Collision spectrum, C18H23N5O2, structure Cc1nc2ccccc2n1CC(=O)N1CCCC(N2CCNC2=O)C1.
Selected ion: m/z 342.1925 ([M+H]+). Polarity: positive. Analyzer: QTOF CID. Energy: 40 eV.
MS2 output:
mass/charge, Intensity %, Ion
82.066, 14, C5H8N+
84.082, 21, C5H10N+
96.081, 19, C6H10N+
99.056, 25, C4H7N2O+
139.087, 22, C7H11N2O+
145.077, 70, C9H9N2+
151.087, 17, C8H11N2O+
168.114, 18, C8H14N3O+
173.072, 58, C10H9N2O+
182.129, 24, C9H16N3O+
210.125, 28, C10H16N3O2+
342.194, 100, C18H24N5O2+
